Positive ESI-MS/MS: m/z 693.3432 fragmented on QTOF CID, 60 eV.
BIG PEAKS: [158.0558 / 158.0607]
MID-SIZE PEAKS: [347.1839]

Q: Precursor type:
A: [2M+H]+
Q: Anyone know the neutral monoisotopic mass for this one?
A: 346.1681
Q: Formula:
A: C22H22N2O2
Q: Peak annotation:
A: 158.0607 C10H8NO+
Q: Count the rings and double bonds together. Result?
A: 13
Q: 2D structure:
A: C=C1c2ccccc2C(=O)N1CC(=O)N1CCCC1c1cccc(C)c1
Q: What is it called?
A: 3-methylidene-2-{2-[2-(3-methylphenyl)pyrrolidin-1-yl]-2-oxoethyl}-2,3-dihydro-1H-isoindol-1-one
